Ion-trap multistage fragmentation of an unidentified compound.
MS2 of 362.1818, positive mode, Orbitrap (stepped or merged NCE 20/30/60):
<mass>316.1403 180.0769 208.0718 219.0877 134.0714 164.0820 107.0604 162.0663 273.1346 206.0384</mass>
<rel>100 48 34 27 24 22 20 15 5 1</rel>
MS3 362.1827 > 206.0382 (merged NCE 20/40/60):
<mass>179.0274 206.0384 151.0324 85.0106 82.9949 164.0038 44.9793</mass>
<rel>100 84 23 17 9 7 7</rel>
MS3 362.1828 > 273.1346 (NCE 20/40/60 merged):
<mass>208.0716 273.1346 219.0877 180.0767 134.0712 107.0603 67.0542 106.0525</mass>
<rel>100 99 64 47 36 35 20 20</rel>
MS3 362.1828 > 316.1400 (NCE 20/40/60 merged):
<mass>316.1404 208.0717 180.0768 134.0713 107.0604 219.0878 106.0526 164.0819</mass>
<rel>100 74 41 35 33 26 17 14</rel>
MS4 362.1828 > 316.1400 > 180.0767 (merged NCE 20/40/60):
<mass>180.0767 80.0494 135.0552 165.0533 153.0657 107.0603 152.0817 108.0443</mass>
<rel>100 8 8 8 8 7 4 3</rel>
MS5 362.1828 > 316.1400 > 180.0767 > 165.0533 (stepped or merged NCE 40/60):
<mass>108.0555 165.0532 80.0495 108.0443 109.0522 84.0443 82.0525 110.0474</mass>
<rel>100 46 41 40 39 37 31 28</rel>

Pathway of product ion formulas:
C17H24N5O4+ -(C3H7NO2)-> C14H17N4O2+
C17H24N5O4+ -(C2H6O)-> C15H18N5O3+
1. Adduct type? [M+H]+
2. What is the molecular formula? C17H23N5O4
3. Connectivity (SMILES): CCOC(=O)NC1CCN(C(=O)c2cc(C)nc3c2c(=O)[nH]n3C)CC1
